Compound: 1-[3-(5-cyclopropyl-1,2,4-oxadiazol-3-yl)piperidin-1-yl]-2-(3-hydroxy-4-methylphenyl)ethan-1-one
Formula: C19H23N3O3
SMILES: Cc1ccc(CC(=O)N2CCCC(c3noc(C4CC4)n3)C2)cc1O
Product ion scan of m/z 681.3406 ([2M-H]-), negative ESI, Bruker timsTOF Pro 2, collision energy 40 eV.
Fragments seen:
#MZ | Abundance | Annotation
109.041 | 3 | C5H5N2O-
255.113 | 13 | 
340.167 | 100 | C19H22N3O3-
